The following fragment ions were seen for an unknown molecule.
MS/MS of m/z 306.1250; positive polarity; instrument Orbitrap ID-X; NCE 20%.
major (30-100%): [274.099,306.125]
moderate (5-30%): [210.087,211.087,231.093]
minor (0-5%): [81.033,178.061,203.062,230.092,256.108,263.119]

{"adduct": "[M+H]+", "formula": "C15H16FN3O3", "groups": "lactam, methoxy, urea, benzene ring, aryl fluoride", "smiles": "N1C(=O)NC(c2ccccc2F)C2=C1CN(CCOC)C2=O"}
